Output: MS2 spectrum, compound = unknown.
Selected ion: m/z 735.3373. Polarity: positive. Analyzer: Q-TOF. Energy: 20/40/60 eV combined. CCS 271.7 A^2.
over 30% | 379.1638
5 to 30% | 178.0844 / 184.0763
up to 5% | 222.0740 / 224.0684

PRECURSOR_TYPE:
[2M+Na]+
Neutral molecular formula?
C20H24N2O4
Groups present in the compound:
carboxylic acid; amide; benzene ring
Enter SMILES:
Cn1c(C(=O)N(CCC(=O)O)C2CCOCC2)ccc1-c1ccccc1
